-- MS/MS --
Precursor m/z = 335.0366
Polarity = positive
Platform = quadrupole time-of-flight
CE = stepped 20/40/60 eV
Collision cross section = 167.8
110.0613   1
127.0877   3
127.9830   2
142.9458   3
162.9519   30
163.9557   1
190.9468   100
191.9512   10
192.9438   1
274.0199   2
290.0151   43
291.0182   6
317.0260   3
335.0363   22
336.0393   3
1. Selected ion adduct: [M+H]+
2. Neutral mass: 334.0287
3. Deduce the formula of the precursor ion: C13H14Cl2FN2O3+
4. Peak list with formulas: 290.0151 C12H11Cl2FNO2+; 190.9468 C7H2Cl2FO+; 162.9519 C6H2Cl2F+
5. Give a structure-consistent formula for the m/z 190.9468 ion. C7H2Cl2FO+
6. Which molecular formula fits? C13H13Cl2FN2O3
7. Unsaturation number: 7
8. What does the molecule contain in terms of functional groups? amide; alcohol; benzene ring; piperidine; aryl fluoride; aryl chloride
9. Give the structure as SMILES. NC(=O)C1(O)CCCN(C(=O)c2cc(F)c(Cl)cc2Cl)C1
